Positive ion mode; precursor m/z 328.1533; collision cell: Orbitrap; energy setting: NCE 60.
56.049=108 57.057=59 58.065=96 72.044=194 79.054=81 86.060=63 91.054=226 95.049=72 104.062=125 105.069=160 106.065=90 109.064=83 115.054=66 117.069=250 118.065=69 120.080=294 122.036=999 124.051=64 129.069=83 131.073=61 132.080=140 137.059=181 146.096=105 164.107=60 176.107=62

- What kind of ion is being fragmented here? [M+H]+
- Which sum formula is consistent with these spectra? C19H21NO4
- Tentative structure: COc1ccccc1OCC(=O)N1CCOC(c2ccccc2)C1
